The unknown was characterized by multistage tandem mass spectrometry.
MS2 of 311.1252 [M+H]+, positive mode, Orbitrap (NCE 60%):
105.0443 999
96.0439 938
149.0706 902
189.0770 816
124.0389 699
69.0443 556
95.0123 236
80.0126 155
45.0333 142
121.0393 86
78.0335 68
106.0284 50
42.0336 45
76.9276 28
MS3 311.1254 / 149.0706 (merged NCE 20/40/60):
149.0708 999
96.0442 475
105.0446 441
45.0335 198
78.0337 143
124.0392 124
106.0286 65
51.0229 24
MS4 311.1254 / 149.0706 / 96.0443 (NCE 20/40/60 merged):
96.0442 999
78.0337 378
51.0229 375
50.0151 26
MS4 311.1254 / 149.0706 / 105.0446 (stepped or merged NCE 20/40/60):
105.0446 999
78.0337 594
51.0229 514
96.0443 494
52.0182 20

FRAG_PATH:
C15H15N6O2+, minus C7H6N4O gives C8H9N2O+, minus C3H3N gives C5H6NO+
C15H15N6O2+, minus C7H6N4O gives C8H9N2O+, minus C2H4O gives C6H5N2+
1. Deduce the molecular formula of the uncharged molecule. C15H14N6O2
2. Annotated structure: O=C(NCCn1nc(-n2cccn2)ccc1=O)c1ccccn1
